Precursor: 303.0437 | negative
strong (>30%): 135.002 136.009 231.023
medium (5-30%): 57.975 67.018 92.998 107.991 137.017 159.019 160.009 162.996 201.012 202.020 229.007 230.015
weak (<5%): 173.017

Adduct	[M-H]-
Formula	C14H12N2O4S
Fragments	231.023 C11H7N2O2S-, 136.009 C6H4N2S-, 135.002 C6H3N2S-
Groups	ester, amide, nitrile, furan, thiophene
Smiles	s1c(NC(=O)c2ccco2)c(C#N)c(C)c1C(=O)OCC
Instrument	Orbitrap ID-X
Collision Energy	60% (normalized)
